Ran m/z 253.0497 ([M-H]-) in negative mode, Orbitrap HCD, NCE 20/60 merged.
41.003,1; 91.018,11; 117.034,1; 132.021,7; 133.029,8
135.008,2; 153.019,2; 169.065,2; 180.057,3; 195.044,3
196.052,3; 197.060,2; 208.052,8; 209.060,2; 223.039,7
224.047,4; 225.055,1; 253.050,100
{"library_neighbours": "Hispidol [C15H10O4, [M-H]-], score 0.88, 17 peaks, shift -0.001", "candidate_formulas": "C7H14N2O6S (-1.1 ppm), C5H12Cl2N8 (+3.1 ppm), C15H10O4 (-3.7 ppm); 17 CHNOPSFCl formulas within 5 ppm", "formula": "C15H10O4", "precursor_ion": "C15H9O4-", "np_class": "Shikimates and Phenylpropanoids; Isoflavonoids; Isoflavones", "name": "daidzein", "smiles": "O=c1c(-c2ccc(O)cc2)coc2cc(O)ccc12", "reported_from": "Glycine max, Trifolium pratense, Pueraria montana and 60 more"}
